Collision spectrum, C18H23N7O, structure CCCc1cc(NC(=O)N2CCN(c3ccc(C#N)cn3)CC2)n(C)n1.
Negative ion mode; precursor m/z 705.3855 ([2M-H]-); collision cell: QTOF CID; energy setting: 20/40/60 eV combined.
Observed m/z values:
118.041,0.061 [C6H4N3-];187.100,0.665 [C10H11N4-];187.134,0.047;352.189,1.000 [C18H22N7O-]
Collision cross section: 271.4
